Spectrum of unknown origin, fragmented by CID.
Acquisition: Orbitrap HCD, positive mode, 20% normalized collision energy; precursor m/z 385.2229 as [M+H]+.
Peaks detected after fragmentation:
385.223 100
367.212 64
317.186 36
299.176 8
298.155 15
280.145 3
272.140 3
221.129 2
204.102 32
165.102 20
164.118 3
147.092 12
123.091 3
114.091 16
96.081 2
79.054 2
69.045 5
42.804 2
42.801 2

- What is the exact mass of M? 384.2161
- Composition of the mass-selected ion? C21H29N4O3+
- What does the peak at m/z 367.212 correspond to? C21H27N4O2+
- Which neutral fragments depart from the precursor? H2O (water) to 367.212; C4H9NO (morpholine) to 298.155
- Formula: C21H28N4O3
- Can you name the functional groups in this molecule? amide; alcohol; secondary amine; benzene ring; morpholine; pyrazole
- SMILES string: O=C(c1ccc(CNC2CC(Cn3cccn3)CC2O)cc1)N1CCOCC1
